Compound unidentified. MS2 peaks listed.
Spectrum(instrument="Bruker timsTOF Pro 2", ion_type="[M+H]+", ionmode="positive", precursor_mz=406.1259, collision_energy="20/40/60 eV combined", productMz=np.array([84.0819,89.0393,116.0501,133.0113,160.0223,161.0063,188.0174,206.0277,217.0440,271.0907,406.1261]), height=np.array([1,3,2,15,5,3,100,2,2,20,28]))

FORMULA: C19H23N3O3S2
GROUPS: amide; sulfonamide; benzene ring; piperidine; pyrrolidine; thiazole
SMILES: O=C(c1ncsc1-c1ccccc1)N1CCC(S(=O)(=O)N2CCCC2)CC1
NAME: 1-(5-phenyl-1,3-thiazole-4-carbonyl)-4-(pyrrolidine-1-sulfonyl)piperidine
